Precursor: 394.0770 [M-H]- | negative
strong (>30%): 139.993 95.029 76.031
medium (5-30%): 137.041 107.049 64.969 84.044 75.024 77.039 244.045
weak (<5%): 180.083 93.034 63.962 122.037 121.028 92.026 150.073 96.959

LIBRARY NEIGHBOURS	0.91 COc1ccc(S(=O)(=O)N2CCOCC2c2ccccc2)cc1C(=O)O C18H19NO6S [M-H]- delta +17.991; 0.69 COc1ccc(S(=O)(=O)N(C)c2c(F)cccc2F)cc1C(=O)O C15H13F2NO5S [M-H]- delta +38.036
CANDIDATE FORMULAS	C22H19ClNO2P (+0.2 ppm), C18H18FNO6S (+1.0 ppm), C13H25Cl2F2N3S2 (+2.0 ppm), C18H13N5O6 (-5.8 ppm); 174 CHNOPSFCl formulas within 10 ppm
FORMULA	C18H18FNO6S
FRAGMENTS	139.993 C6H4O2S-; 137.041 C8H6FO-; 107.049 C7H7O-; 95.029 C6H4F-; 76.031 C6H4-
GROUPS	carboxylic acid; methoxy; sulfonamide; benzene ring; morpholine; aryl fluoride
SMILES	COc1ccc(S(=O)(=O)N2CCOCC2c2cccc(F)c2)cc1C(=O)O
INSTRUMENT	Bruker timsTOF Pro 2
COLLISION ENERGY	60 eV
CCS	197.9
